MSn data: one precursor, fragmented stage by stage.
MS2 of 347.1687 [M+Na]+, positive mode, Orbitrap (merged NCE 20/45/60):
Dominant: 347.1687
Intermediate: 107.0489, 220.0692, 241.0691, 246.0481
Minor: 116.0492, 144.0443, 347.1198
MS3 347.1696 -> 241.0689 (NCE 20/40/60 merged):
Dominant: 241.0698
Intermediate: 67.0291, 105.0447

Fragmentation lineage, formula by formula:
C15H24N4NaO4+ -(C5H14O2)-> C10H10N4NaO2+
formula: C15H24N4O4
smiles: c1(NC(=O)NCCCC(C)C)nc2n(c1C(=O)OC)CCOC2
